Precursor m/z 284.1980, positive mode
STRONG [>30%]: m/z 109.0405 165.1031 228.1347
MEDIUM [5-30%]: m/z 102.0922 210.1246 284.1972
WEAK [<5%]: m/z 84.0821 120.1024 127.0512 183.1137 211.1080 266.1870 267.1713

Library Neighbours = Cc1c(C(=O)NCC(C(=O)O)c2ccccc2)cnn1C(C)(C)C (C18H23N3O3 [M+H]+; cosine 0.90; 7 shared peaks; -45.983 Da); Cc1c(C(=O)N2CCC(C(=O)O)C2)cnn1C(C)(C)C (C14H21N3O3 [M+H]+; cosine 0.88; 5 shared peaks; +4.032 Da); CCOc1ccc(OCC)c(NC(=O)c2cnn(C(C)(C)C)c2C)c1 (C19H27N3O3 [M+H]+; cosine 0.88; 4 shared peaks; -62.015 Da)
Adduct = [M+H]+
Formula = C14H25N3O3
Name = 1-tert-butyl-N-(2-ethyl-1,3-dihydroxypropan-2-yl)-5-methyl-1H-pyrazole-4-carboxamide
Smiles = Cc1c(C(=O)NC(CC)(CO)CO)cnn1C(C)(C)C
Instrument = Bruker timsTOF Pro 2
Collision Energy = 20 eV
Ccs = 172.3
